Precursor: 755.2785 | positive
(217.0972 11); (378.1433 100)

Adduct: [2M+H]+
Formula: C19H18F3N3O2
Smiles: c1ccc(NC(C)=O)c2c1CN(C(=O)Nc1ccc(C(F)(F)F)cc1)CC2
Instrument: Bruker timsTOF Pro 2
Collision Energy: 20 eV
Ccs: 257.1
